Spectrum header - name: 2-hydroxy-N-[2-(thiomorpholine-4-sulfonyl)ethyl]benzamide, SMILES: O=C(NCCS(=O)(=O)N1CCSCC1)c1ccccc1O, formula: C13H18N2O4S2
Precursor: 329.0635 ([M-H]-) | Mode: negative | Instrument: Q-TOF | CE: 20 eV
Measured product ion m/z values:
118.030/0.04 136.040/1.00 162.057/0.03 166.000/0.57 178.051/0.07 329.063/0.41
Ion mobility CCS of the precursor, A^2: 167.9
